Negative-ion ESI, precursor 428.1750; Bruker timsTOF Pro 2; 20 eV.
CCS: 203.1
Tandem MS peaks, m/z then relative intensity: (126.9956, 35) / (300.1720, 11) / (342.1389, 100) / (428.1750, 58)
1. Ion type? [M-H]-
2. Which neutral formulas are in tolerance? C23H28ClN3O3 (+0.8 ppm), C18H30F3NO5S (+6.1 ppm), C18H25F6N3O2 (-6.6 ppm), C17H26F2N7O2P (-7.2 ppm), C17H34ClFN3O2PS (+9.5 ppm); 131 CHNOPSFCl formulas within 10 ppm
3. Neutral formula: C23H28ClN3O3
4. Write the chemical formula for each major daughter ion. 342.1389 C19H21ClN3O-; 300.1720 C17H22N3O2-; 126.9956 C6H4ClO-
5. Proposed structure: CC(C)(Oc1ccc(Cl)cc1)C(=O)NC1CCN(CC(=O)Nc2ccccc2)CC1
